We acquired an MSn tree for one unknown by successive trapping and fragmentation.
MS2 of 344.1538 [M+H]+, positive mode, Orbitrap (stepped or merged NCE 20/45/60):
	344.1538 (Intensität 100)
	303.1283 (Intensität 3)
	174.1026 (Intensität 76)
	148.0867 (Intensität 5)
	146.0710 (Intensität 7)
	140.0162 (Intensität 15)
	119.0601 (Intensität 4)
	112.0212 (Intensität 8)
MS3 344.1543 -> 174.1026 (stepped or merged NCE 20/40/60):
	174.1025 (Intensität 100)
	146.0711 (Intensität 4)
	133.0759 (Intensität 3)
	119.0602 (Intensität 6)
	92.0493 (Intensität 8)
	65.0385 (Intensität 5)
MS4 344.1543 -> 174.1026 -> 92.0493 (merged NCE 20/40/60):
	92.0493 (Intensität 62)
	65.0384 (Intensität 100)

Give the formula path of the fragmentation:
C17H22N5OS+ -(C7H10N2OS)-> C10H12N3+
State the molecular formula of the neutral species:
C17H21N5OS
Which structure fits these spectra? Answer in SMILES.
Cc1nc(C)c(C(=O)N(C)C2CN(c3cc4c(nn3)CCC4)C2)s1
